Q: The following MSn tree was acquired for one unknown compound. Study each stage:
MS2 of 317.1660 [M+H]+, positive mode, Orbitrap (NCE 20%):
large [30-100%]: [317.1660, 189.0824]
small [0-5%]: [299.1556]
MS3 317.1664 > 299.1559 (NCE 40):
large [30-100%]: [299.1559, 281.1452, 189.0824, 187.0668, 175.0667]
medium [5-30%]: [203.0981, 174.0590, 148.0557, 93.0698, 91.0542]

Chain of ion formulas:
C18H22FN2O2+ -(H2O)-> C18H20FN2O+
FORMULA	C18H21FN2O2
CLASS	Isoindoles
SMILES	OC1CCC(C(O)CC2c3c(F)cccc3-c3cncn32)CC1
